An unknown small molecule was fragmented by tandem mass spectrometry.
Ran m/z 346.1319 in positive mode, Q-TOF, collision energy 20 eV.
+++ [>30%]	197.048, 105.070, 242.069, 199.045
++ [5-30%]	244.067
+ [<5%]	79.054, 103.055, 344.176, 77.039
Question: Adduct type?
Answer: [M+H]+
Question: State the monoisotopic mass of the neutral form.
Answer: 345.1244
Question: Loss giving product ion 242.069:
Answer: C8H8
Question: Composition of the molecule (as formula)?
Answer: C18H20ClN3O2
Question: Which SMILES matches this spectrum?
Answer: CC(=O)Nc1ccc(NCC(=O)NC(C)c2ccccc2)c(Cl)c1
